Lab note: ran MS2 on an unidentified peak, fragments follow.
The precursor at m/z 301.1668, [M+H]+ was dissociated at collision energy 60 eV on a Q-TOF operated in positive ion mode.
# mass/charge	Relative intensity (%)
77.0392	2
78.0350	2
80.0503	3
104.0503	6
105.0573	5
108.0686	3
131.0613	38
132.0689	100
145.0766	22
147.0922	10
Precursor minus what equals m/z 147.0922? C7H10N2O2. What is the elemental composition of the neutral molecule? C16H20N4O2. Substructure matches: amide, pyrimidine. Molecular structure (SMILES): Cc1ccnc(C(NC(=O)c2cc(C(C)C)on2)C2CC2)n1.
